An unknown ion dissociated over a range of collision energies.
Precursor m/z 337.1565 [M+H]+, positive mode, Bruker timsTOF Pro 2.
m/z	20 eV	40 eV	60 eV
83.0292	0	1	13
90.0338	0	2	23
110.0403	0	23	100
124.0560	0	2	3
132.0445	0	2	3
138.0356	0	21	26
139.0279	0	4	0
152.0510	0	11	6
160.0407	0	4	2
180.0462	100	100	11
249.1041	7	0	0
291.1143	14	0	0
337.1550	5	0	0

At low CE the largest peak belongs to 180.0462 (C9H7FNO2+); by high CE, 110.0403 (C6H5FN+) is largest.
FORMULA	C17H21FN2O4
SMILES	CCOC(=O)CCN(C(=O)c1ccc(F)c(NC(C)=O)c1)C1CC1
NAME	ethyl 3-[N-cyclopropyl-1-(3-acetamido-4-fluorophenyl)formamido]propanoate
